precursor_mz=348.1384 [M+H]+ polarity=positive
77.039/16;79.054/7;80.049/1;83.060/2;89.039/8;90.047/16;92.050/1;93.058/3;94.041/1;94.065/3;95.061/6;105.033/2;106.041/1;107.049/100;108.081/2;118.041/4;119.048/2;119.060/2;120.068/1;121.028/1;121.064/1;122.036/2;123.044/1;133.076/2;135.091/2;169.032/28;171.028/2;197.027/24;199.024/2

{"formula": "C17H21N3O3S", "fragments": "197.027 C9H9O3S+, 169.032 C8H9O2S+, 118.041 C6H4N3+, 95.061 C5H7N2+, 93.058 C6H7N+, 90.047 C7H6+, 89.039 C7H5+, 77.039 C6H5+", "rdbe": "9", "smiles": "Cc1ccc(S(C)(=O)=O)cc1C(=O)N1CCCC1c1cnn(C)c1", "instrument": "Bruker timsTOF Pro 2", "collision_energy": "60 eV", "ccs": "172.9"}
